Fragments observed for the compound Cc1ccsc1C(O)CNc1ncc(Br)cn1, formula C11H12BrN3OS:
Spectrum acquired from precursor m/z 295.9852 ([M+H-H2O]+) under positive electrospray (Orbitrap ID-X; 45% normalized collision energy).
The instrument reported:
44.9794 (9),
79.0541 (18),
97.0106 (39) (C5H5S+),
111.0263 (16) (C6H7S+),
113.0419 (17) (C6H9S+),
123.0262 (100) (C7H7S+),
173.9663 (10) (C4H5BrN3+),
185.9662 (60) (C5H5BrN3+),
247.9819 (7),
261.9976 (9),
263.0053 (6),
295.9855 (7) (C11H11BrN3S+)
